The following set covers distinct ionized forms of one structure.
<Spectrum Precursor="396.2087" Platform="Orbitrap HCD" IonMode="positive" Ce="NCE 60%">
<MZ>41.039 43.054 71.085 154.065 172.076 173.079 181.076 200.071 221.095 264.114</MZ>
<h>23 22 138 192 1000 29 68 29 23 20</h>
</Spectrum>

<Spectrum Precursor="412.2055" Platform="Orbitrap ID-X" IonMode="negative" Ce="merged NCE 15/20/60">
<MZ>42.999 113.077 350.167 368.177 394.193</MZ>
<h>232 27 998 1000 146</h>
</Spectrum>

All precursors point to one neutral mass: 413.2120 from 396.2087 as [M+H-H2O]+, 413.2128 from 412.2055 as [M-H]-.
What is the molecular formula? C21H28BN3O5
Write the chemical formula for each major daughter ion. from the [M+H-H2O]+ precursor, 181.076 C12H9N2+, 154.065 C11H8N+, 71.085 C5H11+
Class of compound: Carboxylic acids and derivatives / Amino acids, peptides, and analogues
Compound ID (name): Delanzomib
Elucidated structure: CC(C)CC(NC(=O)C(NC(=O)c1cccc(-c2ccccc2)n1)C(C)O)B(O)O
